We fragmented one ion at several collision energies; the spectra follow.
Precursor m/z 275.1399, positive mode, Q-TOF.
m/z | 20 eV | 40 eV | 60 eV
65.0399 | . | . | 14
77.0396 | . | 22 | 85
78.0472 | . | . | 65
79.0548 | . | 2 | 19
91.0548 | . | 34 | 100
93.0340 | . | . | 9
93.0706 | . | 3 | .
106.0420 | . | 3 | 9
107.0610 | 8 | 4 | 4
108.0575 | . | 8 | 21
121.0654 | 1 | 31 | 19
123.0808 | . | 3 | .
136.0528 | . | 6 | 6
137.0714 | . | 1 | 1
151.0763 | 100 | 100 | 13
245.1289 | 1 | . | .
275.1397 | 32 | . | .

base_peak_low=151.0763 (C9H11O2+); base_peak_high=91.0548 (C7H7+)
{"adduct": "[M+H]+", "fragments": "151.0763 C9H11O2+, 121.0654 C8H9O+, 108.0575 C7H8O+, 91.0548 C7H7+, 79.0548 C6H7+, 78.0472 C6H6+, 77.0396 C6H5+", "formula": "C15H18N2O3", "smiles": "COc1cc(CNc2ccc(CO)cn2)cc(OC)c1"}
